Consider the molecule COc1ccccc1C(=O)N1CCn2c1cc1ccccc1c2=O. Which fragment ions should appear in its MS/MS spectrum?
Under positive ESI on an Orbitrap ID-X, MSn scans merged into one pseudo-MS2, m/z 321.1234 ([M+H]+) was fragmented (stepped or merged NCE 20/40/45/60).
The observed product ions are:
strong (>30%): 135.0437 [C8H7O2+] 321.1233 [C19H17N2O3+]
medium (5-30%): 51.0229 63.0228 [C5H3+] 64.0307 [C5H4+] 77.0384 [C6H5+] 92.0256 [C6H4O+] 95.0490 [C6H7O+] 105.0445 185.0708 [C11H9N2O+]
weak (<5%): 53.0385 79.0540 [C6H7+]
